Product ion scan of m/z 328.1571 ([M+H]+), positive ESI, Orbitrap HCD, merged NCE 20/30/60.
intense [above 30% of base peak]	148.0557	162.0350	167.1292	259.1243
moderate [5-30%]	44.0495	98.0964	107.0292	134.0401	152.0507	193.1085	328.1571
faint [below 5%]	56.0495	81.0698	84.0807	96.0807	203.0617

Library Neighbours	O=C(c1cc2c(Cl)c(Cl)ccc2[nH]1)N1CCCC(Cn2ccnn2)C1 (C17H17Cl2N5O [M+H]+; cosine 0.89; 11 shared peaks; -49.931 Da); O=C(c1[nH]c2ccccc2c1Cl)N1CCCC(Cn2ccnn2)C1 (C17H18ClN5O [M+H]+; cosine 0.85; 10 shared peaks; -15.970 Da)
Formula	C17H18FN5O
Diagnostic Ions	84.0807 = tetrahydropyridinium (piperidine type)
Smiles	c1c(F)ccc2[nH]c(C(=O)N3CCCC(Cn4ccnn4)C3)cc12
